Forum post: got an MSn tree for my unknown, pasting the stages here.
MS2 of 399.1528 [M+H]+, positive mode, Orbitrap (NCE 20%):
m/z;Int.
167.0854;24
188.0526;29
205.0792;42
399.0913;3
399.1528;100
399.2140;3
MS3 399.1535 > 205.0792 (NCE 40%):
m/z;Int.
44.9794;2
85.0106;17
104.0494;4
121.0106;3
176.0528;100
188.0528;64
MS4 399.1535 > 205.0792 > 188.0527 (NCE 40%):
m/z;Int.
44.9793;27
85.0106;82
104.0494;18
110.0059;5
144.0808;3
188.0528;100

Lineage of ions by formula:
C25H23N2OS+ -(C14H10O)-> C11H13N2S+ -(H3N)-> C11H10NS+
Formula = C25H22N2OS
Smiles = O=C(NCCc1csc(-c2ccccc2)n1)C(c1ccccc1)c1ccccc1
